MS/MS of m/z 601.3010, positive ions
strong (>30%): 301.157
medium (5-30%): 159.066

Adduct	[2M+H]+
Neutral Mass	300.1474
Formula	C17H20N2O3
Instrument	Bruker timsTOF Pro 2
Collision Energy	20 eV
Ccs	267.6
